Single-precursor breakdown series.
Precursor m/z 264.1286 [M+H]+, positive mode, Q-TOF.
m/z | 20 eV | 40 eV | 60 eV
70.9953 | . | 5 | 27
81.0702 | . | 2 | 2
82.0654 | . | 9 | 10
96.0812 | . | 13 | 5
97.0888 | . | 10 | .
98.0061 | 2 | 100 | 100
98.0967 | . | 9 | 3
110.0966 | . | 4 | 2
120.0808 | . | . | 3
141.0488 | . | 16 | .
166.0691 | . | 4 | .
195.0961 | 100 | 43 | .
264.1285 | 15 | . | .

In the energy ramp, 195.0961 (C10H15N2S+) starts as the base peak and 98.0061 (C4H4NS+) ends as it.
Question: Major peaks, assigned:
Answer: 195.0961 C10H15N2S+, 141.0488 C6H9N2S+, 98.0061 C4H4NS+, 97.0888 C6H11N+, 96.0812 C6H10N+
Question: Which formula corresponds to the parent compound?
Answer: C12H17N5S
Question: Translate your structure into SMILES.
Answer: c1ncn(CC2CCCCN2Cc2cscn2)n1
